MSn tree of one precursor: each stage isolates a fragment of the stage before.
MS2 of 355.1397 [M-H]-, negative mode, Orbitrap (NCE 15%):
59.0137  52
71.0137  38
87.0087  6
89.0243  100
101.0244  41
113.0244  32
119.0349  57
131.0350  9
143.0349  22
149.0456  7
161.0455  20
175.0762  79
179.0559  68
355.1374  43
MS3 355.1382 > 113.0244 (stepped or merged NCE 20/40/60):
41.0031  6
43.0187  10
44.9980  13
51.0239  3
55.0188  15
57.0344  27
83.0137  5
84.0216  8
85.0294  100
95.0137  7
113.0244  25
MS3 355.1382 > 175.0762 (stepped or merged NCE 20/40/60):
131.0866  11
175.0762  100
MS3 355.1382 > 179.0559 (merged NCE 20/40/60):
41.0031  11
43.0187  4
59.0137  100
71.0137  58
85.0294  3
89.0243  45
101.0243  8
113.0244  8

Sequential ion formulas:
C17H23O8- -(C12H18O5)-> C5H5O3-
C17H23O8- -(C6H12O6)-> C11H11O2-
C17H23O8- -(C11H12O2)-> C6H11O6-
Formula	C17H24O8
Smiles	O=C(O)CC(CCc1ccccc1)OC1OC(CO)C(O)C(O)C1O
Main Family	Lamiaceae
